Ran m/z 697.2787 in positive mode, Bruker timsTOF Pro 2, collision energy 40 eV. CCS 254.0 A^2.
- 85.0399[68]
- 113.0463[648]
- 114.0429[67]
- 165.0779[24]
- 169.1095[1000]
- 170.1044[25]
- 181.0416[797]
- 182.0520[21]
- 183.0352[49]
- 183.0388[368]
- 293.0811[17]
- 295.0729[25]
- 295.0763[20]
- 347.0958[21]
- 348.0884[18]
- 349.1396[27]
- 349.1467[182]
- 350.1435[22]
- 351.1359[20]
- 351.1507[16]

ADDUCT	[2M+H]+
NEUTRAL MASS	348.1353
FORMULA	C17H21ClN4O2
GROUPS	amide, benzene ring, aryl chloride
SMILES	CC(C)(C)n1cc(C(=O)NC2CCCOc3c(Cl)cccc32)nn1
